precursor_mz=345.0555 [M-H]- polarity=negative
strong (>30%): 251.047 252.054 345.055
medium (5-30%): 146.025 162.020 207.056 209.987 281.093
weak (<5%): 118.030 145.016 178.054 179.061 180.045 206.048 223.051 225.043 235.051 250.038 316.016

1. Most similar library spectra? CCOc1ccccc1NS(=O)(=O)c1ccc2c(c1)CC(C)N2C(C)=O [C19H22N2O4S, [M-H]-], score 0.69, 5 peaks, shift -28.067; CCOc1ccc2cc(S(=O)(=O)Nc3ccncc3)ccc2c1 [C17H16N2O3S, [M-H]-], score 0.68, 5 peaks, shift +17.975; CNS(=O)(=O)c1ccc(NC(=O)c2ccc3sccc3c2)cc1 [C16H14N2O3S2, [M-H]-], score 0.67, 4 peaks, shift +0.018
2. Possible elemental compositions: C16H14N2O5S (+1.3 ppm), C15H19ClO5S (-4.0 ppm), C13H13ClF2N4O3 (-4.8 ppm); 121 CHNOPSFCl formulas within 10 ppm
3. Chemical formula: C16H14N2O5S
4. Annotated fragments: 316.016 C14H8N2O5S-; 209.987 C8H4NO4S-; 146.025 C8H4NO2-
5. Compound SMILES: CCOc1ccccc1NS(=O)(=O)c1ccc2c(c1)C(=O)NC2=O
6. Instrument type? Bruker timsTOF Pro 2
7. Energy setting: 20/40/60 eV combined
8. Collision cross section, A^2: 175.1
